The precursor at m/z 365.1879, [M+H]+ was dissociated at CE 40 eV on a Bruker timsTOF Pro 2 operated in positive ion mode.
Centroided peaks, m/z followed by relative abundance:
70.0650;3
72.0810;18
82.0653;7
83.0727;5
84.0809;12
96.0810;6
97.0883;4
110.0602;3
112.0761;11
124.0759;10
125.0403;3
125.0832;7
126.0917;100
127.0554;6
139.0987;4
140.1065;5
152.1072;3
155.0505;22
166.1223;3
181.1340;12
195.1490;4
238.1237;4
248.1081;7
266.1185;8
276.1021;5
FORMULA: C19H25FN2O4
SMILES: COc1ccc(OCC(=O)N2CCC(C(=O)N3CCCC3)CC2)cc1F
